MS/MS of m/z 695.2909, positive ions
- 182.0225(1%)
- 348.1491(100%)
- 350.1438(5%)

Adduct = [2M+H]+
Neutral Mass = 347.1416
Formula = C16H21N5O2S
Fragments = 348.1491 C16H22N5O2S+
Instrument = Bruker timsTOF Pro 2
Collision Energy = 40 eV
Ccs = 235.3
